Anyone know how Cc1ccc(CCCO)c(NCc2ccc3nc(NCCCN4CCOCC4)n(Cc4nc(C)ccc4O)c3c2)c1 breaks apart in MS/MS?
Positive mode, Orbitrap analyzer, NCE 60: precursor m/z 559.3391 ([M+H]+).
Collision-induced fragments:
S (>30%) at m/z 186.1029, 128.1070, 250.0979.
M (5-30%) at m/z 122.0600, 100.0757, 187.1107, 273.1718.
W (<5%) at m/z 131.0604.
